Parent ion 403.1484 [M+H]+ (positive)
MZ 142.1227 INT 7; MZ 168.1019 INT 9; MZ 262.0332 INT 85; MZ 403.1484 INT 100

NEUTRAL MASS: 402.1413
CANDIDATE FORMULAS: C11H21F3N8O3S (+0.5 ppm), C21H23FN2O3S (-0.5 ppm), C12H26N4O9S (-2.3 ppm), C12H23F5N2O7 (-3.5 ppm); 77 CHNOPSFCl formulas within 5 ppm
FORMULA: C21H23FN2O3S
SMILES: Cc1cc(NC(=O)c2cccc(F)c2)sc1C(=O)N1CC(C2CCOCC2)C1
NAME: 3-fluoro-N-{4-methyl-5-[3-(oxan-4-yl)azetidine-1-carbonyl]thiophen-2-yl}benzamide
INSTRUMENT: Orbitrap ID-X
COLLISION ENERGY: NCE 20%
